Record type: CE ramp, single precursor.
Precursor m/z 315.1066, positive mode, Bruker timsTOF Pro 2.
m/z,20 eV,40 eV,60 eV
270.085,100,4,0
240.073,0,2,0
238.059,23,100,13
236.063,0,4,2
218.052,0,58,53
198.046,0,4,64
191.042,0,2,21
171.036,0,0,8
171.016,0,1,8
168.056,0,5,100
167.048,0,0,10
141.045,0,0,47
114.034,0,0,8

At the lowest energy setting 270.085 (C12H11F3N3O+) is the base peak; at the highest, 168.056 (C10H6N3+) is.
Which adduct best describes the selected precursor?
[M+H]+
Molecular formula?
C13H13F3N4O2
Write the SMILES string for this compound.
COC1CC(C(N)=O)N(c2nc(C(F)(F)F)ccc2C#N)C1
